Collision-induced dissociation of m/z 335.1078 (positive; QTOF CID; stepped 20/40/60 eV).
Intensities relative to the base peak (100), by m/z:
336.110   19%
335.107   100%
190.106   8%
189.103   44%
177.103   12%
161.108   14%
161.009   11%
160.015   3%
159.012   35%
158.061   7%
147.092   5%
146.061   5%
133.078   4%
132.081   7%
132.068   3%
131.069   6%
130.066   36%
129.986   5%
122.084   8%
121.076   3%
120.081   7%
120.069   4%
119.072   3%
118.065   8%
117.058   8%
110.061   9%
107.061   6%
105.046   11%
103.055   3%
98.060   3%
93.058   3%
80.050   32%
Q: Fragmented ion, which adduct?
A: [M+H]+
Q: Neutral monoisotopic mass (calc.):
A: 334.0997
Q: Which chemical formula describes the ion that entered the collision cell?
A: C16H17ClFN4O+
Q: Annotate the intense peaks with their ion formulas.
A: 189.103 C11H13N2O+, 177.103 C10H13N2O+, 159.012 C6H5ClFN2+, 110.061 C6H8NO+, 80.050 C5H6N+
Q: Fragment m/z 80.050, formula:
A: C5H6N+
Q: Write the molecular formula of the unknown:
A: C16H16ClFN4O
Q: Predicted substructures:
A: lactam; aniline nitrogen; pyridine; aryl fluoride; aryl chloride
Q: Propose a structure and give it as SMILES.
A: CN1C(=O)CC(CNc2ncc(Cl)cc2F)C1c1ccncc1
